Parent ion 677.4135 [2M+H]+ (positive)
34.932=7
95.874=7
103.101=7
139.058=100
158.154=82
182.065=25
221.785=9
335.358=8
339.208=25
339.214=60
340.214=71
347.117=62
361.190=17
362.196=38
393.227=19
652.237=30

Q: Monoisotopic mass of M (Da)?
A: 338.2028
Q: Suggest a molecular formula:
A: C18H30N2O2S
Q: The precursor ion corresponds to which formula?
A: C36H61N4O4S2+
Q: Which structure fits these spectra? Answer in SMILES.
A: Cc1ccc(CC(C)NC(=O)NC2CCOC(C(C)(C)C)C2)s1
Q: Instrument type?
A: Bruker timsTOF Pro 2
Q: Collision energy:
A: stepped 20/40/60 eV
Q: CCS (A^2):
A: 256.1
